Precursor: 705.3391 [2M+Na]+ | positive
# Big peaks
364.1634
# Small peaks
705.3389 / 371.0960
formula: C19H23N3O3
instrument: Bruker timsTOF Pro 2
collision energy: 20/40/60 eV combined
ccs: 245.3
